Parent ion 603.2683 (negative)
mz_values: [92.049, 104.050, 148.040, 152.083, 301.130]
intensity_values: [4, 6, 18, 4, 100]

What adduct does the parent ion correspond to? [2M-H]-. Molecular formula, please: C15H18N4O3. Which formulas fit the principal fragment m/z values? 301.130 C15H17N4O3-, 148.040 C8H6NO2-, 104.050 C7H6N-. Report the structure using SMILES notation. CC(C)n1cc(C(=O)NC(Cc2ccncc2)C(=O)O)cn1. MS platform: Bruker timsTOF Pro 2. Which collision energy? stepped 20/40/60 eV. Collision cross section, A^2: 238.3.
